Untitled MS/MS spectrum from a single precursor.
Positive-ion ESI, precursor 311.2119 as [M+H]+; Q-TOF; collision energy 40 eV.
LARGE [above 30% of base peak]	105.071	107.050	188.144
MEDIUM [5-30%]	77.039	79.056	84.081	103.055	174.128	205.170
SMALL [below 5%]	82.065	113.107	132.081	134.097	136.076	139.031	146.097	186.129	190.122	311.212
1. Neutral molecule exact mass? 310.2045
2. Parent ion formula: C20H27N2O+
3. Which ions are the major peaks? 188.144 C13H18N+, 174.128 C12H16N+, 107.050 C7H7O+, 105.071 C8H9+, 77.039 C6H5+
4. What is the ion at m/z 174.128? C12H16N+
5. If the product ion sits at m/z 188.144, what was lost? C7H9NO
6. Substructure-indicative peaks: 77.039 = phenyl
7. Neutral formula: C20H26N2O
8. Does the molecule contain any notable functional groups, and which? phenol, secondary amine, tertiary amine, benzene ring, pyrrolidine
9. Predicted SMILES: Oc1cccc(CNCC2CCN(CCc3ccccc3)C2)c1
